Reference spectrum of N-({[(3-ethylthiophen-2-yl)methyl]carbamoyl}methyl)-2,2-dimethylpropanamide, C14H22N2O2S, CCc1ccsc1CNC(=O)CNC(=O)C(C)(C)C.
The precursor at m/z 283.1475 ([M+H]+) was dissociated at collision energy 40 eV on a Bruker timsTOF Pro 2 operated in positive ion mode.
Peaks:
126.0396   0.13
125.0427   1.00 C7H9S+
125.0354   0.19
97.0092   0.24 C5H5S+
95.0142   0.46
92.0590   0.11
91.0533   0.22
